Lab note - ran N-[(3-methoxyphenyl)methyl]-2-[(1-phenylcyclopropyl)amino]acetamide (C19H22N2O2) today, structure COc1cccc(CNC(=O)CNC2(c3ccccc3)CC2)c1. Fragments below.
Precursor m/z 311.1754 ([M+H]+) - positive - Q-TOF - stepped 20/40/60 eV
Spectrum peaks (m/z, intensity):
strong (>30%): 311.1760 121.0650 91.0544
medium (5-30%): 146.0967 117.0696 115.0543 78.0463 77.0388
CCS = 184.2
